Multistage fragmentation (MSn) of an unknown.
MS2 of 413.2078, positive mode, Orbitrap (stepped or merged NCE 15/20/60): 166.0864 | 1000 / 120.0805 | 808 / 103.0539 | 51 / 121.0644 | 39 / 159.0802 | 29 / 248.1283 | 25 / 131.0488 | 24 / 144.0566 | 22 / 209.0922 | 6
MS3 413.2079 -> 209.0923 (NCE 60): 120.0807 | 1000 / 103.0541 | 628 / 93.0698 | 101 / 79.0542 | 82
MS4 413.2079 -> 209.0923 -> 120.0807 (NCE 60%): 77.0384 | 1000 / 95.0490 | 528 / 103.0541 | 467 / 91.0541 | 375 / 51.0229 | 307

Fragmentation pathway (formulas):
C23H29N2O5+ -(C13H16O2)-> C10H13N2O3+ -(C2H3NO3)-> C8H10N+
Which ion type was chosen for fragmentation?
[M+H]+
Formula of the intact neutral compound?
C23H28N2O5
What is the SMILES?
COc1ccc(C2(CNC(=O)NC(Cc3ccccc3)C(=O)O)CCOCC2)cc1
